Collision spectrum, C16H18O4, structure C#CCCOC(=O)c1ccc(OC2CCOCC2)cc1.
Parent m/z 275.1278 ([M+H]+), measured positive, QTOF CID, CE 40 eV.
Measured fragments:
strong (>30%): 121.029
medium (5-30%): 93.034 95.049 139.040 191.071
weak (<5%): 77.038
CCS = 166.5
